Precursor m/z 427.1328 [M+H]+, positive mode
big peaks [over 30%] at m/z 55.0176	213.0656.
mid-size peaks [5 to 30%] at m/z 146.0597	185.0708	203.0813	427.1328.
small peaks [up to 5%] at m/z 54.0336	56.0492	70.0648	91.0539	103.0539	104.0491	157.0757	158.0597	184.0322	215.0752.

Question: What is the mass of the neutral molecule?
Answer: 426.1259
Question: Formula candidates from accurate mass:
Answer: C22H20ClFN4O2 (-0.8 ppm), C18H26F3O4PS (+3.2 ppm), C14H27ClN6O3S2 (-4.5 ppm), C24H23ClO5 (+5.0 ppm); 120 CHNOPSFCl formulas within 5 ppm
Question: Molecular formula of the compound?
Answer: C22H20ClFN4O2
Question: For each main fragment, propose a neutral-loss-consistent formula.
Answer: 213.0656 C12H9N2O2+; 185.0708 C11H9N2O+; 55.0176 C3H3O+
Question: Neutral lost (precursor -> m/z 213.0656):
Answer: C10H12ClFN2
Question: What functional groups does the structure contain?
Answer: amide, aniline nitrogen, benzene ring, piperazine, pyrimidine, aryl fluoride, aryl chloride
Question: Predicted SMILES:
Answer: O=C(Cn1cnc(-c2ccccc2)cc1=O)N1CCN(c2ccc(F)c(Cl)c2)CC1
Question: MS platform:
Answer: Orbitrap ID-X
Question: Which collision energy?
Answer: stepped or merged NCE 20/30/60
